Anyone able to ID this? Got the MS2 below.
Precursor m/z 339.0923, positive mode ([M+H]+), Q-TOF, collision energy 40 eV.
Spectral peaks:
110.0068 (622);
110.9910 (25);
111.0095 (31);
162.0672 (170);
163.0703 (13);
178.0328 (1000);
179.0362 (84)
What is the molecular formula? C17H14N4O2S. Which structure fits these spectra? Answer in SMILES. Cc1oc(-c2cccs2)nc1COc1ccccc1-c1nnc[nH]1.
